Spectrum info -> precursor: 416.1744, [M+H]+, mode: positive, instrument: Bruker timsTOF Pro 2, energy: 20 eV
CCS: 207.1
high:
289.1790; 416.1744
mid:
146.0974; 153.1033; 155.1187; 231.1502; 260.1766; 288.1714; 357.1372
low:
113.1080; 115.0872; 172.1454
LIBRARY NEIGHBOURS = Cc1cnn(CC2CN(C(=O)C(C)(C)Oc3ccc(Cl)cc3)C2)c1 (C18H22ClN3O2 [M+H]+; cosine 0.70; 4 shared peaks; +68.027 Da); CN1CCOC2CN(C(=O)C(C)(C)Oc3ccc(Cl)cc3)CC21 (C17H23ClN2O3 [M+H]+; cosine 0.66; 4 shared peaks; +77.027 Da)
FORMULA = C22H26ClN3O3
PRECURSOR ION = C22H27ClN3O3+
SMILES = CNC(=O)CN1CCC(NC(=O)C(Oc2ccc(Cl)cc2)c2ccccc2)CC1
NAME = 2-(4-chlorophenoxy)-N-{1-[(methylcarbamoyl)methyl]piperidin-4-yl}-2-phenylacetamide
